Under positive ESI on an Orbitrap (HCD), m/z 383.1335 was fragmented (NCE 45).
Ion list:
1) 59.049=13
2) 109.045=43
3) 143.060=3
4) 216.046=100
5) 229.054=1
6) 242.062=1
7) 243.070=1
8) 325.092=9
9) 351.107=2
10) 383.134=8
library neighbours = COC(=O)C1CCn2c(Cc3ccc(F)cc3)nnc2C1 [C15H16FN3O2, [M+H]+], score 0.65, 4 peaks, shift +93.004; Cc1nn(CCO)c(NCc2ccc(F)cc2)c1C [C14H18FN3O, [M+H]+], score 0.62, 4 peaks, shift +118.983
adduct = [M+H]+
formula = C20H19FN4OS
fragments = 325.092 C17H14FN4S+; 109.045 C7H6F+; 59.049 C3H7O+
groups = methoxy, thioether, benzene ring, indole, aryl fluoride
smiles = c1[nH]c2ccccc2c1-c1nnc(SCc2ccccc2F)n1CCOC
